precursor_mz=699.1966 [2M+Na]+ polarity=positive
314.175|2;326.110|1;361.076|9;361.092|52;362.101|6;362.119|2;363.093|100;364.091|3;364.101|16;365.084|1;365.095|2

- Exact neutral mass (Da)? 338.1033
- Give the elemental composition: C16H19ClN2O4
- Write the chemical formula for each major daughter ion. 361.092 C16H19ClN2NaO4+
- MS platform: Bruker timsTOF Pro 2
- Which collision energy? 20/40/60 eV combined
- CCS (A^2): 255.0
